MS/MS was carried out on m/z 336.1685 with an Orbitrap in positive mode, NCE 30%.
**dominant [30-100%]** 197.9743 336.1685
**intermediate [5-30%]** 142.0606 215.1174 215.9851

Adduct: [M+Na]+
Formula: C18H23N3O2
Rdbe: 9
Smiles: CCOc1ncccc1CN(C)C(=O)NCCc1ccccc1
Name: 3-[(2-ETHOXYPYRIDIN-3-YL)METHYL]-3-METHYL-1-(2-PHENYLETHYL)UREA
